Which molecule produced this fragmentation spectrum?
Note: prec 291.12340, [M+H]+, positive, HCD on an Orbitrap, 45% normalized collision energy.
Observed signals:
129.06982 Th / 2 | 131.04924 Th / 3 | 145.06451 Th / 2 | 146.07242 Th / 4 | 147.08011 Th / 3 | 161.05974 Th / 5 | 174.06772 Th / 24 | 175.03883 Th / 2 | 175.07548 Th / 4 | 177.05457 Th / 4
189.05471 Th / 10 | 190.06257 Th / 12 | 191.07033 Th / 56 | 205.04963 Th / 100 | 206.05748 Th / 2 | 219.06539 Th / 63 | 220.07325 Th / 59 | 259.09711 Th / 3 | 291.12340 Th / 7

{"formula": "C16H18O5", "smiles": "C=C(C)C(O)Cc1c(OC)cc2oc(=O)ccc2c1OC", "name": "(-)-Toddanol", "reported_from": "Toddalia asiatica"}
